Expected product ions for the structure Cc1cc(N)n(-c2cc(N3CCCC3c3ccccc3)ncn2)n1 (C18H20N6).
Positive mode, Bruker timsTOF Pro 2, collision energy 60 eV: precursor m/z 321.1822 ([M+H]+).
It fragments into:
major (over 30%) at m/z 91.0548; 116.0623; 131.0863.
moderate (5 to 30%) at m/z 98.0719; 115.0547; 129.0701; 135.0683; 147.0675; 148.0752; 162.0802.
Ion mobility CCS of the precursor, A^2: 173.2
